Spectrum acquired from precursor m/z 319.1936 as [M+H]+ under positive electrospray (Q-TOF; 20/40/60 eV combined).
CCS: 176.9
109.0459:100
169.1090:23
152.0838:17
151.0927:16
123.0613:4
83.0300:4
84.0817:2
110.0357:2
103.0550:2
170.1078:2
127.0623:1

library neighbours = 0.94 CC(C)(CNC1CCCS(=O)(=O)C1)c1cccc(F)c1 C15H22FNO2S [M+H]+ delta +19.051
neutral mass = 318.1856
formula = C17H23FN4O
smiles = Cc1c(C(=O)NC(c2ccccc2F)C(C)C)nnn1C(C)C
